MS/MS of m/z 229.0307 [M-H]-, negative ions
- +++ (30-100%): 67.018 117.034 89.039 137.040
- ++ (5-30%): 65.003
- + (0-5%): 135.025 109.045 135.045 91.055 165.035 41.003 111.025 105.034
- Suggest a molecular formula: C10H8F2O4
- Structure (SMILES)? O=C(O)C1Cc2ccc(OC(F)F)cc2O1
- MS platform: Orbitrap ID-X
- Collision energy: NCE 60
